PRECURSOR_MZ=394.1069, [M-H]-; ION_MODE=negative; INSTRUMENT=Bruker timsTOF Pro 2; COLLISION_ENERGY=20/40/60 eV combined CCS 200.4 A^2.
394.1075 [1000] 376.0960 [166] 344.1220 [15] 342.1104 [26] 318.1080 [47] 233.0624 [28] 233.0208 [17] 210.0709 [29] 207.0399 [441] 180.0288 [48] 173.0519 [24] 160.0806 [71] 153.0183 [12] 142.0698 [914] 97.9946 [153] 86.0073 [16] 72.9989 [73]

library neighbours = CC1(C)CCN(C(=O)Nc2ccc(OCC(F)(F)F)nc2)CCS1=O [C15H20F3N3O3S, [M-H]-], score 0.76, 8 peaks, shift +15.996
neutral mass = 395.1137
formula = C18H22FN3O2S2
precursor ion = C18H21FN3O2S2-
fragments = 376.0960 C18H19FN3OS2-; 318.1080 C16H17FN3OS-; 207.0399 C10H8FN2S-; 160.0806 C7H14NOS-; 142.0698 C7H12NS-; 97.9946 C3H2N2S-; 72.9989 C2H3NS-
groups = urea, benzene ring, thiazole, aryl fluoride
smiles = CC1(C)CCN(C(=O)Nc2ncc(Cc3ccc(F)cc3)s2)CCS1=O
